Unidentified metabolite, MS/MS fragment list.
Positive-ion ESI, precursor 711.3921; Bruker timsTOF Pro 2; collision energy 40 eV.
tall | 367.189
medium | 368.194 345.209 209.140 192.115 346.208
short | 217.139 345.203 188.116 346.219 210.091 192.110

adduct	[2M+Na]+
formula	C19H25FN4O
smiles	Cc1ccc(C(C)NC(=O)N2CCC(Cn3cccn3)CC2)cc1F
